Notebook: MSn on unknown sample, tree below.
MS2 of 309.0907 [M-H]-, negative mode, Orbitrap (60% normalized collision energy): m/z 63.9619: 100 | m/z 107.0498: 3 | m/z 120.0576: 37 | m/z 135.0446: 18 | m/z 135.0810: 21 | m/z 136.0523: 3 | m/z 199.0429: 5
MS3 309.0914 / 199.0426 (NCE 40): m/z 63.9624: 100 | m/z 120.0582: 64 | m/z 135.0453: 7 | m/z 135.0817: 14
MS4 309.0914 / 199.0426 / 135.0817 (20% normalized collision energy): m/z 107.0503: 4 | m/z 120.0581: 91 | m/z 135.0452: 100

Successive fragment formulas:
C14H17N2O4S-, minus C5H6N2O gives C9H11O3S-, minus O2S gives C9H11O-
Formula: C14H18N2O4S
Smiles: COc1c(C)cc(C)cc1S(=O)(=O)Nc1c(C)noc1C
